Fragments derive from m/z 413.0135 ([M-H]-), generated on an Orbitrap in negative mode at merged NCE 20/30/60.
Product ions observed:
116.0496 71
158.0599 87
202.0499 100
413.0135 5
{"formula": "C19H15BrN2O4", "smiles": "CC(=O)c1cc(C(=O)OCC(=O)Nc2cccc(Br)c2)c2ccccn12"}
